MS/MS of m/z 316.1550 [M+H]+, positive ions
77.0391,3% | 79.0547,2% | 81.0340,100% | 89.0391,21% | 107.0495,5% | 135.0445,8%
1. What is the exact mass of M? 315.1471
2. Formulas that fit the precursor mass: C18H21NO4 (+2.1 ppm), C8H19F2N7O4 (+3.4 ppm), C10H25N3O6S (+4.2 ppm), C15H25NO4S (-8.6 ppm); 35 CHNOPSFCl formulas within 10 ppm
3. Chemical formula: C18H21NO4
4. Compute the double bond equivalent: 9
5. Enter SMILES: O=C(c1ccc(CO)cc1)N(Cc1ccco1)CC1CCCO1
6. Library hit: N-[(furan-2-yl)methyl]-4-(hydroxymethyl)-N-[(oxolan-2-yl)methyl]benzamide
7. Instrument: Bruker timsTOF Pro 2
8. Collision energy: 60 eV
9. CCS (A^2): 174.9
